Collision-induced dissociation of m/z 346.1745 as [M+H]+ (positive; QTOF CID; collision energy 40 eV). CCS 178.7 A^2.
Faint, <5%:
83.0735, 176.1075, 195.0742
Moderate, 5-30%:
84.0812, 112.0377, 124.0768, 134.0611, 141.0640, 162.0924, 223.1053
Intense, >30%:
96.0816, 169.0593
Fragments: 223.1053 C9H14F3N2O+; 169.0593 C5H8F3N2O+; 96.0816 C6H10N+
Formula: C16H22F3N3O2
Rdbe: 6
Smiles: COc1cccc(NC2CCN(CC(=O)NCC(F)(F)F)CC2)c1
